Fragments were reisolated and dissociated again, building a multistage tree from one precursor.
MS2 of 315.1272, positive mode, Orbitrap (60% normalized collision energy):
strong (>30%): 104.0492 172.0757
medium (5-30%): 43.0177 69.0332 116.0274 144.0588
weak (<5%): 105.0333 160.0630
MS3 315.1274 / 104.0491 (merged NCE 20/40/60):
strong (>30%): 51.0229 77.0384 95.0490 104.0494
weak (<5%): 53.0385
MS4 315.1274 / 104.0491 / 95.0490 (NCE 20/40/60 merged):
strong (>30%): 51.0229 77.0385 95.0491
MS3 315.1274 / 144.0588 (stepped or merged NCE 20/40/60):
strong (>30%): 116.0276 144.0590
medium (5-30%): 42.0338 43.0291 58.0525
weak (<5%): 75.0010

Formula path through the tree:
C16H19N4OS+, minus C11H9NO gives C5H10N3S+
Which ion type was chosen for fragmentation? [M+H]+
Empirical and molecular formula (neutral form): C16H18N4OS
Translate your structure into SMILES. CCn1c(C)nnc1SCc1nc(-c2ccccc2)oc1C
